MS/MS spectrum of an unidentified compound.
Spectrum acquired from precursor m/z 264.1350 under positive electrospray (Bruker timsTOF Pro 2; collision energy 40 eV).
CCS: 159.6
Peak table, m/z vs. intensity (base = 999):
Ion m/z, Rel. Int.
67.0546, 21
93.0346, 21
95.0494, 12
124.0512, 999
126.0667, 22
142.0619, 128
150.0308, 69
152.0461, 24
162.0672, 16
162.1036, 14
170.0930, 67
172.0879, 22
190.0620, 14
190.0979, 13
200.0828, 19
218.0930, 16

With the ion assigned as [M+H]+, the free molecule has mass 264.1350 - 1.0073 = 263.1277.
Only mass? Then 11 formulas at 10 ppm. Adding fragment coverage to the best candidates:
C10H18FN3O4 -1.6 ppm, 98%
C13H17N3O3 +2.8 ppm, 99%
C11H22NO4P -3.5 ppm, 99%
Tied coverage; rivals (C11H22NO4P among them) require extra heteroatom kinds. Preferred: C13H17N3O3, +2.8 ppm, RDBE 7.
With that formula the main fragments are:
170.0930 C7H12N3O2+, loss of C6H6O
150.0308 C6H4N3O2+, loss of C7H14O
142.0619 C5H8N3O2+, loss of C8H10O
124.0512 C5H6N3O+, loss of C8H12O2
It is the C13H17N3O3 compound drawn as CCOC(=O)c1cn(C)nc1NC(=O)C1CC=CC1.
